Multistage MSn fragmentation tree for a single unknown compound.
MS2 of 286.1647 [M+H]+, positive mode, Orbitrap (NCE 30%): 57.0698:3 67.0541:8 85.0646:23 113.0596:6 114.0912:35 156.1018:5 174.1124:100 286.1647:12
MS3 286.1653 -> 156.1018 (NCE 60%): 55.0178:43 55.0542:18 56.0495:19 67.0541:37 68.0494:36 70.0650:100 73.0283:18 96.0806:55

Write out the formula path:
C14H24NO5+ -(C6H10O3)-> C8H14NO2+
What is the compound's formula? C14H23NO5
Compound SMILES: O=C(O)CCN(CC1CCCO1)C(=O)C1CCCOC1
Which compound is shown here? 3-[1-(oxan-3-yl)-N-[(oxolan-2-yl)methyl]formamido]propanoic acid
